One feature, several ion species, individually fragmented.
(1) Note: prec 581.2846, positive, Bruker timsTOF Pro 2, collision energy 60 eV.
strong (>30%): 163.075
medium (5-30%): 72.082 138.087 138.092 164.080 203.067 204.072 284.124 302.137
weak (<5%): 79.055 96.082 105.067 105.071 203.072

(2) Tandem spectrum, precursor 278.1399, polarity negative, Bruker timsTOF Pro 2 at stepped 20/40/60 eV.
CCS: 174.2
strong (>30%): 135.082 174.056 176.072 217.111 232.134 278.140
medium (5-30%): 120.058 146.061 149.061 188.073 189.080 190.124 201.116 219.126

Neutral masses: 279.1477 from 581.2846 as [2M+Na]+; 279.1472 from 278.1399 as [M-H]-.
Formula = C15H21NO4
Fragments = from the [2M+Na]+ precursor, 302.137 C15H21NNaO4+; 203.072 C12H11O3+; 163.075 C10H11O2+; 105.071 C8H9+; 72.082 C4H10N+
Smiles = CCCN(CC(=O)O)C(=O)c1cc(C)c(OC)c(C)c1
